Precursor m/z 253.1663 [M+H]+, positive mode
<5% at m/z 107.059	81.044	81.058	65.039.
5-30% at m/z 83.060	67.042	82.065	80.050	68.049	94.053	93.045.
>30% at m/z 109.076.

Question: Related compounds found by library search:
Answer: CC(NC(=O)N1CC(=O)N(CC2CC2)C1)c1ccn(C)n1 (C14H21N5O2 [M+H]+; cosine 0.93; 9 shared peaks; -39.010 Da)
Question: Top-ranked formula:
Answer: C12H20N4O2
Question: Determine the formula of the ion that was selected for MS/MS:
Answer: C12H21N4O2+
Question: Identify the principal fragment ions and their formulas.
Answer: 109.076 C6H9N2+; 83.060 C4H7N2+; 82.065 C5H8N+; 80.050 C5H6N+; 67.042 C4H5N+
Question: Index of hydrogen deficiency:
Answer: 5
Question: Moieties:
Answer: amide; tertiary amine; morpholine; pyrazole
Question: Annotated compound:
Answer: (2R,3S)-2-methyl-4-[2-(1-methyl-1H-pyrazol-4-yl)ethyl]morpholine-3-carboxamide
Question: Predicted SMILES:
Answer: CC1OCCN(CCc2cnn(C)c2)C1C(N)=O
Question: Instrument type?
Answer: Bruker timsTOF Pro 2
Question: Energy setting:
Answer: 60 eV
Question: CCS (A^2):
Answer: 153.3
